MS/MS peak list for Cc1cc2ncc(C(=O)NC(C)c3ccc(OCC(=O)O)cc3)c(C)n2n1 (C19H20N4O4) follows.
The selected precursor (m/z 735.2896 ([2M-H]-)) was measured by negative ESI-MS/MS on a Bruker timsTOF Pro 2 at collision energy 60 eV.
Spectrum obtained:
{"m_z": [119.050,146.072,189.078,367.142], "relInt": [13,7,100,2], "ann": ["C8H7O-","C8H8N3-","C9H9N4O-","C19H19N4O4-"]}
CCS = 264.1
